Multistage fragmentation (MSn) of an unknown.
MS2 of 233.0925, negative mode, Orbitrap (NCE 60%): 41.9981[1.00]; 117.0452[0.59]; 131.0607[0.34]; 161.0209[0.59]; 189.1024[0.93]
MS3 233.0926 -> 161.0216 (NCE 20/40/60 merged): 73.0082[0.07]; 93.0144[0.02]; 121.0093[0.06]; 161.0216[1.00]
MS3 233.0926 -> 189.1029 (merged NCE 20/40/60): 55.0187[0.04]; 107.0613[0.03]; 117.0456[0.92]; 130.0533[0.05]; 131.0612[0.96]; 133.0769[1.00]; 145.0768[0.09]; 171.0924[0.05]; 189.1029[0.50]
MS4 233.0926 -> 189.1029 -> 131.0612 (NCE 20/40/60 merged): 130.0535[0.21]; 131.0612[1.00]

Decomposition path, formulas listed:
C12H13N2O3- -(CO2)-> C11H13N2O- -(C3H6O)-> C8H7N2-
Question: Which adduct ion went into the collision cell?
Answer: [M-H]-
Question: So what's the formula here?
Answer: C12H14N2O3
Question: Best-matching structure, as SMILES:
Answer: O=C1Nc2cc(C(=O)O)ccc2NC(C)C1C
